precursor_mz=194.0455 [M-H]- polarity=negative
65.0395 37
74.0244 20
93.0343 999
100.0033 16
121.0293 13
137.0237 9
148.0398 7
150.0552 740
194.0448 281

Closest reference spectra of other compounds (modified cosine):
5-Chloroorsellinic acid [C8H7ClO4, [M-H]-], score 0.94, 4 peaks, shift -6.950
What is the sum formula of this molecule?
C9H9NO4
Formula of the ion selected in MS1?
C9H8NO4-
Peak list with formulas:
93.0343 C6H5O-, 65.0395 C5H5-
Assign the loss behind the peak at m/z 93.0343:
C3H3NO3
Structure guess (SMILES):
O=C(O)CNC(=O)c1ccccc1O
Exam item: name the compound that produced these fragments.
Salicyluric acid
MS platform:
Orbitrap ID-X
Collision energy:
merged NCE 20/30/60
